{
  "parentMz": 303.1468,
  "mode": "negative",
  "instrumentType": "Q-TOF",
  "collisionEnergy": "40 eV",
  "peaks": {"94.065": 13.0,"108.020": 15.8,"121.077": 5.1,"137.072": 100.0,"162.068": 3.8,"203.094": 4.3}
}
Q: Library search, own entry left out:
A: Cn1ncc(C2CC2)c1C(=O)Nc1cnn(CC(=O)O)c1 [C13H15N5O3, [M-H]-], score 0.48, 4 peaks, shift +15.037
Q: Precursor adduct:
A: [M-H]-
Q: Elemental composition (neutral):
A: C15H20N4O3
Q: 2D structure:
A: CCCC(C(=O)O)n1ccc(NC(=O)c2ccc(C)n2C)n1
